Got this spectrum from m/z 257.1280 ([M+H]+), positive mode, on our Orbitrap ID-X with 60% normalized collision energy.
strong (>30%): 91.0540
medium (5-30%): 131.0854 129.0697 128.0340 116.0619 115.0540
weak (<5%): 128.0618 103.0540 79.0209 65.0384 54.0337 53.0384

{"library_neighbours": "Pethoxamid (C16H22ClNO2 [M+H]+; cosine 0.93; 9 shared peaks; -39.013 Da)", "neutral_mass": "256.1212", "formula": "C15H16N2O2", "diagnostic_ions": "91.0540 = benzyl/tropylium", "groups": "amide, benzene ring", "smiles": "Cc1nc(C(=O)NC2CC(c3ccccc3)C2)co1"}
